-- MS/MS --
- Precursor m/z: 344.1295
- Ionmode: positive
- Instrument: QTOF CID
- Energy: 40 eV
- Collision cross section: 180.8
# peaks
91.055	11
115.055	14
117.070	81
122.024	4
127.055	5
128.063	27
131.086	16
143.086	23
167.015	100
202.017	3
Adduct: [M+H]+
Formula: C19H18FNO4
Precursor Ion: C19H19FNO4+
Fragments: 167.015 C8H4FO3+, 143.086 C11H11+, 131.086 C10H11+, 128.063 C10H8+, 117.070 C9H9+
Groups: carboxylic acid; amide; benzene ring; aryl fluoride
Smiles: O=C(O)c1ccc(C(=O)NC2CCOC(c3ccccc3)C2)c(F)c1
